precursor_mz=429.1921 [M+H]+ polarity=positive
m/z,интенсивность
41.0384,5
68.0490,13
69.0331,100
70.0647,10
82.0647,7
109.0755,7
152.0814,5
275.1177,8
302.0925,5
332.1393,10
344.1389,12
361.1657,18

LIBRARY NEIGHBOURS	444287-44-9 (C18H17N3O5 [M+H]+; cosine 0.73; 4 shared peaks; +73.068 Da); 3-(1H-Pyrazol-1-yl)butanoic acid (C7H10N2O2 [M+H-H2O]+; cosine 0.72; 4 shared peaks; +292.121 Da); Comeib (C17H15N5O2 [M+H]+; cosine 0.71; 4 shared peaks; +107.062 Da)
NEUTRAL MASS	428.1848
FORMULA	C25H24N4O3
PRECURSOR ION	C25H25N4O3+
FRAGMENTS	361.1657 C21H21N4O2+, 344.1389 C21H18N3O2+, 332.1393 C20H18N3O2+, 69.0331 C4H5O+, 68.0490 C4H6N+
DIAGNOSTIC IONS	70.0647 = pyrrolinium (proline/pyrrolidine immonium)
SMILES	O=C(C1CC1)N1CCC(Cc2n[nH]c(=O)n2-c2ccc(-c3ccc4occc4c3)cc2)C1
INSTRUMENT	Orbitrap ID-X
COLLISION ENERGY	NCE 60%
